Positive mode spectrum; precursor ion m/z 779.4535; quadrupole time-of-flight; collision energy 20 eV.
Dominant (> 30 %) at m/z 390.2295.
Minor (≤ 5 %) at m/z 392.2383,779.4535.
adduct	[2M+H]+
neutral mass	389.2216
formula	C23H27N5O
fragments	390.2295 C23H28N5O+
